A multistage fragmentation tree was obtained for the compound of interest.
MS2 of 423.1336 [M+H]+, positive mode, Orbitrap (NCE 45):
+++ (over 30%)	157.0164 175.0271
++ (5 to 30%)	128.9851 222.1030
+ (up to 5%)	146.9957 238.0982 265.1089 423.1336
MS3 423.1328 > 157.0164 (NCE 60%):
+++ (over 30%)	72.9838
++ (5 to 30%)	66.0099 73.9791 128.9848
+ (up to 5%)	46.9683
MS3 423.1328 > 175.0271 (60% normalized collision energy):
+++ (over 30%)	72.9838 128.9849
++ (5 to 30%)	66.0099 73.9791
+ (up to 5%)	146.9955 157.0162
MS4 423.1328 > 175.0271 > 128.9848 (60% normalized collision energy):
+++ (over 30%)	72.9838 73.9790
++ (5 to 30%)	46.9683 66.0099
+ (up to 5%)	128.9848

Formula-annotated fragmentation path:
C21H20ClN6O2+ -(C15H14N4O)-> C6H6ClN2O+
formula: C21H19ClN6O2
smiles: CCn1cc(Cl)c(C(=O)N2CCc3c(nc4cc(-c5ccccc5)[nH]n4c3=O)C2)n1
